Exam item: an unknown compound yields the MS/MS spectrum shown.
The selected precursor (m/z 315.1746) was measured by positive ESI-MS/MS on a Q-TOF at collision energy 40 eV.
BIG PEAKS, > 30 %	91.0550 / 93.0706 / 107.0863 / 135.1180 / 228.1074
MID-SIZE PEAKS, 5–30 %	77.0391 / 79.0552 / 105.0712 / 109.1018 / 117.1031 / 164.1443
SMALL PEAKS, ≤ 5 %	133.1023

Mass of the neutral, [M+H]+ basis: 315.1746 - 1.0073 = 314.1673 Da
Formula: C15H26N2O3S, +2.9 ppm, RDBE 4 (one of 32 candidates at 10 ppm).
Fragments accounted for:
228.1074 C11H18NO2S+, loss of C4H9NO
135.1180 C10H15+, loss of C5H12N2O3S
107.0863 C8H11+, loss of C7H16N2O3S
93.0706 C7H9+, loss of C8H18N2O3S
91.0550 C7H7+, loss of C8H20N2O3S
The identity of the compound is C1C23CCC(CC2N(CC(=O)NCCC)S1(=O)=O)C3(C)C, formula C15H26N2O3S.
